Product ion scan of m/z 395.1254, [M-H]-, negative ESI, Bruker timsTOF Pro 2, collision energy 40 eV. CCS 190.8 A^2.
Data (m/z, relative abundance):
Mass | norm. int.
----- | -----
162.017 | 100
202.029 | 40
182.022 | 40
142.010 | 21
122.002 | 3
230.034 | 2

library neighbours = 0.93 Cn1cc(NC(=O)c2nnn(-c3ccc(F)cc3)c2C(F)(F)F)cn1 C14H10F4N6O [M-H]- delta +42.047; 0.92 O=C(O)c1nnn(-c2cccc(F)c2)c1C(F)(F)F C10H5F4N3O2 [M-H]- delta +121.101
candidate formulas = C17H16F4N6O (+1.3 ppm), C23H25O2PS (+3.5 ppm), C14H22F6N2O2S (+5.2 ppm), C24H22ClFO2 (+8.7 ppm); 163 CHNOPSFCl formulas within 10 ppm
formula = C17H16F4N6O
rdbe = 11
groups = amide, benzene ring, pyrazole, trifluoromethyl, aryl fluoride
smiles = CC(C)(C)n1cc(NC(=O)c2nnn(-c3ccc(F)cc3)c2C(F)(F)F)cn1
